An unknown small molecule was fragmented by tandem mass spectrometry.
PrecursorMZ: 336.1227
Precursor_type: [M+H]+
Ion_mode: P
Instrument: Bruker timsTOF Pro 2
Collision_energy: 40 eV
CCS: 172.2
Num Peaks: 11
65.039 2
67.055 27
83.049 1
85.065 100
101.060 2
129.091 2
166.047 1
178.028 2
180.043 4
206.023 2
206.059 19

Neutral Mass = 335.1145
Precursor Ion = C15H18F4NO3+
Fragments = 206.059 C9H8F4N+, 180.043 C7H6F4N+, 85.065 C5H9O+, 67.055 C5H7+
Formula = C15H17F4NO3
Rdbe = 6
Groups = amide; benzene ring; trifluoromethyl; aryl fluoride
Smiles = CC(OCC1CCCO1)C(=O)Nc1cc(C(F)(F)F)ccc1F
